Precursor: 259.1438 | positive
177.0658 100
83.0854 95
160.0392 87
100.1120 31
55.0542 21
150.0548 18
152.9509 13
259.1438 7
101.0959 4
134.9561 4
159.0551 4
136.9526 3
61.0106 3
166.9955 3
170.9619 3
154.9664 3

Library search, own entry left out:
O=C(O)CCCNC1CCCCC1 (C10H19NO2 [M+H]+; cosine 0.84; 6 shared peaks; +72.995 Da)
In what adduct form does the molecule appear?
[M+H-H2O]+
So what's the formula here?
C15H20N2O3
Proposed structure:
CC(C)(O)C(C)(C)NC(=O)Cc1noc2ccccc12
Which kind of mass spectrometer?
Orbitrap ID-X
Collision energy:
NCE 30
